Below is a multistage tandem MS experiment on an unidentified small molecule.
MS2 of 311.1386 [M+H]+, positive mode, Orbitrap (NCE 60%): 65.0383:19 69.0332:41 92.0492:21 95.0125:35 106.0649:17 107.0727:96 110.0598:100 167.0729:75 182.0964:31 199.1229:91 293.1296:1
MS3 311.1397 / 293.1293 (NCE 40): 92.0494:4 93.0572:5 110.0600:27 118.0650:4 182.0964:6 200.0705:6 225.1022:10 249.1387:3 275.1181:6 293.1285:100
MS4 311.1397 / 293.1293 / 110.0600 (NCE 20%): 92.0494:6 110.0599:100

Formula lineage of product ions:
C18H19N2O3+, minus H2O gives C18H17N2O2+
{"formula": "C18H18N2O3", "smiles": "Cc1ccc(Cc2ccccn2)cc1NC(=O)C1(C(=O)O)CC1"}
